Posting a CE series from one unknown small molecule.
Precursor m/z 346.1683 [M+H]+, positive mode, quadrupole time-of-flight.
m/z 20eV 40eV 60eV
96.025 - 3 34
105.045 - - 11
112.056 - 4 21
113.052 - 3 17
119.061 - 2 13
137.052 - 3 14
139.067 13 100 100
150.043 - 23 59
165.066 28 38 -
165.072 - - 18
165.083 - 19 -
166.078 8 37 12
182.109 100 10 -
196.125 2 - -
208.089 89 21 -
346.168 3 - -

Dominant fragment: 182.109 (C9H13FN3+) at low energy, 139.067 (C7H8FN2+) at high energy.
Question: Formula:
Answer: C17H20FN5O2
Question: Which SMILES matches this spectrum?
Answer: COc1ncc(C)cc1NC(=O)N1CCN(c2ncccc2F)CC1
Question: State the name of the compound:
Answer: 4-(3-fluoropyridin-2-yl)-N-(2-methoxy-5-methylpyridin-3-yl)piperazine-1-carboxamide
